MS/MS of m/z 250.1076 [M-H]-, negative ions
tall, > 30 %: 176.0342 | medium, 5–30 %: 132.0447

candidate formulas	C8H18ClN5O2 (-0.1 ppm), C11H19F2NOS (-2.6 ppm), C13H17NO4 (-3.5 ppm); 5 CHNOPSFCl formulas within 5 ppm
formula	C13H17NO4
name	Boc-2-amino-6-methylbenzoic acid
smiles	C(C)(C)(C)OC(=O)Nc1cccc(C)c1C(=O)O
instrument	Orbitrap ID-X
collision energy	NCE 20%
